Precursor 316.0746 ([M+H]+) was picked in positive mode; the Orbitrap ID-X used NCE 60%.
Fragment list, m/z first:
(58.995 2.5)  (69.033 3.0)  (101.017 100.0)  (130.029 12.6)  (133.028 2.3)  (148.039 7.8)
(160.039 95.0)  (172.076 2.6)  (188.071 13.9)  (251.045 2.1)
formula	C15H13N3O3S
smiles	O=C(CCCN1C(=O)c2ccccc2C1=O)Nc1nccs1
name	4-(1,3-dioxo-2,3-dihydro-1H-isoindol-2-yl)-N-(1,3-thiazol-2-yl)butanamide
